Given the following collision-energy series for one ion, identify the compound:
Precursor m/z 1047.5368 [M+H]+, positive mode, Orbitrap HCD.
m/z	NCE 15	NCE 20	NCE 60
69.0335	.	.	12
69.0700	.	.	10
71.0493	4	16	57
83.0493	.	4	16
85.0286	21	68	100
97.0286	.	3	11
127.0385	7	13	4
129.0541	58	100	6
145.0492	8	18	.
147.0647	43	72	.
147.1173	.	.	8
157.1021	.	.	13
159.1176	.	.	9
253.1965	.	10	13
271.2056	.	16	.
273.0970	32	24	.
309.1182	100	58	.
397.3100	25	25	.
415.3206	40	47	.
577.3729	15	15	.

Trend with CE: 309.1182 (C12H21O9+) dominant early, 85.0286 (C4H5O2+) dominant late.
MS2 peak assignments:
415.3206 C27H43O3+, 397.3100 C27H41O2+, 309.1182 C12H21O9+, 271.2056 C19H27O+, 253.1965 C19H25+, 147.0647 C6H11O4+, 145.0492 C6H9O4+, 129.0541 C6H9O3+
Predicted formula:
C51H82O22
Assigned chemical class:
Steroids and steroid derivatives
Classify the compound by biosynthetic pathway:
Terpenoids; Steroids; Spirostane steroids
Structural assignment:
C1(CO)OC(OC2C(O)C(CO)OC(OC3C(CO)OC(OC4CCC5(C)C(=CCC6C5CCC5(C)C6CC6OC7(CCC(C)CO7)C(C)C65)C4)C(OC4OC(C)C(O)C(O)C4O)C3O)C2O)C(O)C(O)C1O
Best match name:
Zingiberen newsaponin
